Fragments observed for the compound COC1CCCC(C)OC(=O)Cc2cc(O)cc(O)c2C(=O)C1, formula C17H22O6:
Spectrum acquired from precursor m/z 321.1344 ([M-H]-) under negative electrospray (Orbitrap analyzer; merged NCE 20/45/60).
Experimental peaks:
TALL, > 30 %: m/z 289.107, 321.132
MEDIUM, 5–30 %: m/z 190.027, 215.035, 123.045, 230.058, 204.042, 149.024
